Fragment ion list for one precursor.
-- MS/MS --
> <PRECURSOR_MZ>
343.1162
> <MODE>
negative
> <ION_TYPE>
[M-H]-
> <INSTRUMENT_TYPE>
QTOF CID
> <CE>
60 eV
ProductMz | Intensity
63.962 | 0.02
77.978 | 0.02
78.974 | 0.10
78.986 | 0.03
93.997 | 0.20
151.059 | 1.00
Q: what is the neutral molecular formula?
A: C15H24N2O3S2
Q: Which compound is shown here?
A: N-({4H,5H,6H,7H,8H-cyclohepta[b]thiophen-2-yl}methyl)-2-methanesulfonamido-2-methylpropanamide
Q: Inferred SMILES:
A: CC(C)(NS(C)(=O)=O)C(=O)NCc1cc2c(s1)CCCCC2
